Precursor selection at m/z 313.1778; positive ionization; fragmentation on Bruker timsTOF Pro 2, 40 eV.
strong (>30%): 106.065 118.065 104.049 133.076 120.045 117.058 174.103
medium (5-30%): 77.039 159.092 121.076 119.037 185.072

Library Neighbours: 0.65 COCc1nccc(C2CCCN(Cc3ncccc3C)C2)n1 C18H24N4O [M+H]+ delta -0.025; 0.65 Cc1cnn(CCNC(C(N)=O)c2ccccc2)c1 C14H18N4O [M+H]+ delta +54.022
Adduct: [M+H]+
Candidate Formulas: C16H20N6O (+2.1 ppm), C15H24F4O2 (-2.3 ppm), C14H25N4O2P (-3.2 ppm), C15H30ClFOS (+4.9 ppm); 31 CHNOPSFCl formulas within 10 ppm
Formula: C16H20N6O
Smiles: CC(C)(C)c1nnnn1CC(=O)N(CCC#N)c1ccccc1
